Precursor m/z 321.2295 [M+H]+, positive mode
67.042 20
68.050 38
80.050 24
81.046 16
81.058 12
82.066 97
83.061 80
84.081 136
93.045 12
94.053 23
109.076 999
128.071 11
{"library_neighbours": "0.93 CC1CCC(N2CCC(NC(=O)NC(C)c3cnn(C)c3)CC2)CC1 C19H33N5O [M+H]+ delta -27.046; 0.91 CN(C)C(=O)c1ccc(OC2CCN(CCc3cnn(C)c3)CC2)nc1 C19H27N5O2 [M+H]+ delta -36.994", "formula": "C17H28N4O2", "fragments": "109.076 C6H9N2+; 84.081 C5H10N+; 83.061 C4H7N2+; 82.066 C5H8N+; 68.050 C4H6N+", "diagnostic_ions": "84.081 = tetrahydropyridinium (piperidine type)", "groups": "urea; piperidine; pyrazole", "smiles": "N(C(=O)N1CCC(OC2CCCC2)CC1)C(C)c1ccn(C)n1", "instrument": "Bruker timsTOF Pro 2", "collision_energy": "60 eV", "ccs": "185.1"}
